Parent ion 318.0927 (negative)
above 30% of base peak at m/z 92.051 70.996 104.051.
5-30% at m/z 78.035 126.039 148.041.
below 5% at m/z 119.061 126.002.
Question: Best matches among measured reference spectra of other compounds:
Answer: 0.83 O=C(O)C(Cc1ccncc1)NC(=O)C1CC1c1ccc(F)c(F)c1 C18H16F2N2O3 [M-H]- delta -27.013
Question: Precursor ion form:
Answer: [M-H]-
Question: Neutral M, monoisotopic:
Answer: 319.0991
Question: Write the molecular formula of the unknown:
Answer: C15H17N3O3S
Question: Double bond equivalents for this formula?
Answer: 9
Question: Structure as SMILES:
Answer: CCc1nc(C)c(C(=O)NC(Cc2ccncc2)C(=O)O)s1
Question: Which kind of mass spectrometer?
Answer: Bruker timsTOF Pro 2
Question: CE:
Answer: 40 eV
